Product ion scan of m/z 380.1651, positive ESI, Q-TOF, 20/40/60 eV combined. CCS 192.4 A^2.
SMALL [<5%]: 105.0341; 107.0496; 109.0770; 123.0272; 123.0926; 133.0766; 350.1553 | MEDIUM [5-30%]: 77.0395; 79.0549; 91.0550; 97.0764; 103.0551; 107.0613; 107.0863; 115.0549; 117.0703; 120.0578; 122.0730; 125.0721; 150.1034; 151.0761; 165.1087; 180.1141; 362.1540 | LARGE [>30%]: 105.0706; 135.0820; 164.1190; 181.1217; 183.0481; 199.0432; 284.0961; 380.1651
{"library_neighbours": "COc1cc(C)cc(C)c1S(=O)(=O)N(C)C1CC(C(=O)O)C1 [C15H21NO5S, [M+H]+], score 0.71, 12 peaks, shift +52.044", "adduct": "[M+H]+", "candidate_formulas": "C11H25N9O2S2 (+1.5 ppm), C12H24F3N3O7 (+3.1 ppm), C18H25N3O4S (+3.3 ppm); 85 CHNOPSFCl formulas within 10 ppm", "formula": "C18H25N3O4S", "precursor_ion": "C18H26N3O4S+", "fragments": "199.0432 C9H11O3S+; 164.1190 C9H14N3+; 105.0706 C8H9+", "diagnostic_ions": "77.0395 = phenyl", "smiles": "CCn1cc(C2OCCC2NS(=O)(=O)c2ccc(OC)c(C)c2C)cn1"}
